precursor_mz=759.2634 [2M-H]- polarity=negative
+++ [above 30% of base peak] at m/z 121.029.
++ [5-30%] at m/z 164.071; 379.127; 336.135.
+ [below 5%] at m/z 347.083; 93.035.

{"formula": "C19H19F3N2O3", "groups": "phenol; urea; benzene ring; trifluoromethyl", "smiles": "O=C(NCCc1ccc(C(F)(F)F)cc1)N1CCOc2cc(O)ccc2C1", "name": "8-hydroxy-N-{2-[4-(trifluoromethyl)phenyl]ethyl}-2,3,4,5-tetrahydro-1,4-benzoxazepine-4-carboxamide", "instrument": "Bruker timsTOF Pro 2", "collision_energy": "60 eV", "ccs": "259.8"}
